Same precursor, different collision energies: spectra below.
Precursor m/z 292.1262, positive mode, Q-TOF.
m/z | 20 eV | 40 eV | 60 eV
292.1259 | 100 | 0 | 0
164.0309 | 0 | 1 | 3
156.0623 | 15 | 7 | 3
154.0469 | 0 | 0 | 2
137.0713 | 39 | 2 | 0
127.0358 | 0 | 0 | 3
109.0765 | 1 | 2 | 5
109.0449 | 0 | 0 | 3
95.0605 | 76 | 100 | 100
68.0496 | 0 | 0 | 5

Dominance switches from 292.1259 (C15H16F2N3O+) to 95.0605 (C5H7N2+) across the collision energy range.
Q: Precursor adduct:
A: [M+H]+
Q: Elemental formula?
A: C15H15F2N3O
Q: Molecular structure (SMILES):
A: Cn1cc(CCC(=O)N2CCc3c(F)ccc(F)c32)cn1
